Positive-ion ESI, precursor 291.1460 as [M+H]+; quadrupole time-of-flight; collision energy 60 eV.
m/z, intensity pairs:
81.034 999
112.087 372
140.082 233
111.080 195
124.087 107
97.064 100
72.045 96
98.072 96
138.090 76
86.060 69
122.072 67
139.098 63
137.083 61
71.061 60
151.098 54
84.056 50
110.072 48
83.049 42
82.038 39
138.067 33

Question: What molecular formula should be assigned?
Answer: C14H18N4O3
Question: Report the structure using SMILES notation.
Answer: CCc1n[nH]c(C2CN(C(=O)Cc3ccoc3)CCO2)n1
Question: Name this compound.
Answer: 1-[2-(3-ethyl-1H-1,2,4-triazol-5-yl)morpholin-4-yl]-2-(furan-3-yl)ethan-1-one
